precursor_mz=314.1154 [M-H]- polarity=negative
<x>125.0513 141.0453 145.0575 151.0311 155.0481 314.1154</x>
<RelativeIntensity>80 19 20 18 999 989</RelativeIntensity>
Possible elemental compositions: C16H23ClFNS (+1.0 ppm), C17H13N7 (-1.8 ppm), C15H22ClNO4 (-3.4 ppm), C10H19F2N3O6 (-4.8 ppm), C12H21F3NO3P (+5.0 ppm); 20 CHNOPSFCl formulas within 5 ppm
Provide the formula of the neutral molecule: C17H13N7
Q: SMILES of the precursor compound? c1[nH]c2ccccc2c1-c1nc2nccc(-c3ccnn3C)n2n1
Which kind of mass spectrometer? Orbitrap ID-X
Which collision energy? merged NCE 20/45/60
